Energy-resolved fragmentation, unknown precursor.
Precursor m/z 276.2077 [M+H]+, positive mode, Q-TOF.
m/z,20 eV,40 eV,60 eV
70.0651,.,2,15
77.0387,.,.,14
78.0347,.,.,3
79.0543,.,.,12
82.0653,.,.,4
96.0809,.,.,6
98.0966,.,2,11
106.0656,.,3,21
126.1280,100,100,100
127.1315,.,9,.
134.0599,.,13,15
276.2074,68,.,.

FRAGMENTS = 134.0599 C8H8NO+; 126.1280 C8H16N+; 106.0656 C7H8N+; 98.0966 C6H12N+; 79.0543 C6H7+; 77.0387 C6H5+; 70.0651 C4H8N+
FORMULA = C16H25N3O
SMILES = CN1CCC(CCNCc2cccc(C(N)=O)c2)CC1
